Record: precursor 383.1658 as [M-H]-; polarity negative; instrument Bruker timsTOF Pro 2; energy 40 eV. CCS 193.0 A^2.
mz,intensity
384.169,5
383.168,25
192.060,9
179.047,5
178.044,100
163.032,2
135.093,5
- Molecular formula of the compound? C19H24N6OS
- Which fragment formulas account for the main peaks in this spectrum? 192.060 C9H10N3S-, 178.044 C8H8N3S-, 135.093 C8H11N2-
- Give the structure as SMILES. CCc1nc(NCC2CC(=O)N(C)C2c2cnn(C)c2C)c2ccsc2n1
